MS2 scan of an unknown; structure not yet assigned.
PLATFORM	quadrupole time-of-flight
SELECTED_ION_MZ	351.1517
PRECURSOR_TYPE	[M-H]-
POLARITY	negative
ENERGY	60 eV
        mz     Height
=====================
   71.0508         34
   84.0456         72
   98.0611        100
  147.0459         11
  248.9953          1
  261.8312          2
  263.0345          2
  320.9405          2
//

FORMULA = C21H21FN2O2
SMILES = O=C(CCc1c(-c2ccccc2)[nH]c2ccc(F)cc12)N1CC(CO)C1
